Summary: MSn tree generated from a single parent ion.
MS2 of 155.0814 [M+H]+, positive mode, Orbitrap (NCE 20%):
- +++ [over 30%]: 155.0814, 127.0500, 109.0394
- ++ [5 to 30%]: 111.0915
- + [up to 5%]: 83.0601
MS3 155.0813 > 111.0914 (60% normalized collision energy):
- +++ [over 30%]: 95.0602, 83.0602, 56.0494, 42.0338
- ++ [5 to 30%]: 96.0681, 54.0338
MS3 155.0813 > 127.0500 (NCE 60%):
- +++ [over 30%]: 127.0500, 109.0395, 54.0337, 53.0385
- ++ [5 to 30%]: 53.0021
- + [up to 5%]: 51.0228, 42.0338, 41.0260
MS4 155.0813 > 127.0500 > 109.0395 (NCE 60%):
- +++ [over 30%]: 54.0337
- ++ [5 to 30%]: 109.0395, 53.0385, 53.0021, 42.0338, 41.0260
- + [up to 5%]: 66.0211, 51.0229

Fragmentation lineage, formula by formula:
C7H11N2O2+ -(CO2)-> C6H11N2+
C7H11N2O2+ -(C2H4)-> C5H7N2O2+ -(H2O)-> C5H5N2O+
1. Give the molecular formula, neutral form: C7H10N2O2
2. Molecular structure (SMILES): CCn1nc(C)cc1C(=O)O
